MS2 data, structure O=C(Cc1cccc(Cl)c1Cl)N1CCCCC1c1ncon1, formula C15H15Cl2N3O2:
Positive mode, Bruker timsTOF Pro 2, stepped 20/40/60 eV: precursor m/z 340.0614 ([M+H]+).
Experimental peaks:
ions <- data.frame(Mz = c(84.081, 123.000, 154.098, 158.977, 270.045, 340.062),
  ab = c(100, 5, 50, 43, 8, 8))
